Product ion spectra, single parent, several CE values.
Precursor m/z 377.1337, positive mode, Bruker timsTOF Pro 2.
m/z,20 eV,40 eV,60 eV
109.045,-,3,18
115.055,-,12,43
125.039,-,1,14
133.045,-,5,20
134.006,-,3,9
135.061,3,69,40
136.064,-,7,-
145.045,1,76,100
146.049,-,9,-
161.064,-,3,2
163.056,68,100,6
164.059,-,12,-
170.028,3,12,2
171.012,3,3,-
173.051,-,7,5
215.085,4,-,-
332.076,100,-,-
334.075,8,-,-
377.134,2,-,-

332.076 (C17H15FNO3S+) rules the low-energy spectrum, and 145.045 (C10H6F+) rules the high-energy one.
1. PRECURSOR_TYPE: [M+H]+
2. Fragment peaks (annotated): 332.076 C17H15FNO3S+; 163.056 C10H8FO+; 145.045 C10H6F+; 135.061 C9H8F+; 133.045 C9H6F+; 125.039 C10H5+; 115.055 C9H7+; 109.045 C7H6F+
3. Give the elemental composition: C19H21FN2O3S
4. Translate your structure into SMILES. CN(C)S(=O)(=O)c1ccccc1CNC(=O)C1CC1c1ccc(F)cc1
5. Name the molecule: (1R,2R)-N-{[2-(dimethylsulfamoyl)phenyl]methyl}-2-(4-fluorophenyl)cyclopropane-1-carboxamide
